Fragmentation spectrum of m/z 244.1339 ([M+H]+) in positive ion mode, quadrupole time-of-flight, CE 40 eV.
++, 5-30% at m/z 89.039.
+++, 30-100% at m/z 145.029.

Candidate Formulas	C8H17N7S (0.0 ppm), C7H19ClFN5O (+1.7 ppm), C15H17NO2 (+2.9 ppm), C10H18ClN5 (+6.4 ppm); 10 CHNOPSFCl formulas within 10 ppm
Formula	C15H17NO2
Fragments	145.029 C9H5O2+; 89.039 C7H5+
Rdbe	8
Smiles	CC1CCN(C(=O)c2cc3ccccc3o2)CC1
